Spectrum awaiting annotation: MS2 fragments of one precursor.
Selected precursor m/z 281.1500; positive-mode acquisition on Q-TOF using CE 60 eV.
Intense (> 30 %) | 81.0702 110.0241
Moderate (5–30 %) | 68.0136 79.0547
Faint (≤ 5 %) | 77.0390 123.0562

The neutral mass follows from [M+H]+ as 281.1500 - 1.0073 = 280.1427 Da.
Neutral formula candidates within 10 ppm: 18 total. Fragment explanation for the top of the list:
C14H20N2O4 +1.5 ppm, 100%
C15H16N6 -3.3 ppm, 43%
C12H17FN6O -7.4 ppm, 100%
C14H21ClN4 -9.8 ppm, 45%
Candidate C14H20N2O4 preferred (+1.5 ppm, RDBE 6); candidates such as C12H17FN6O achieve the same coverage only with more heteroatom kinds.
The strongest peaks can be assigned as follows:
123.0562 C6H7N2O+, loss of C8H14O3
110.0241 C5H4NO2+, loss of C9H17NO2
81.0702 C6H9+, loss of C8H12N2O4
79.0547 C6H7+, loss of C8H14N2O4
77.0390 C6H5+, loss of C8H16N2O4
68.0136 C3H2NO+, loss of C11H19NO3
Fragment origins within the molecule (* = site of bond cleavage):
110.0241 *C(=O)c1ncoc1C
81.0702 *C1(*)CCCCC1
79.0547 *C1(*)CCCCC1
68.0136 *c1ncoc1*
The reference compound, COC(=O)C1(N(C)C(=O)c2ncoc2C)CCCCC1, has the formula C14H20N2O4.
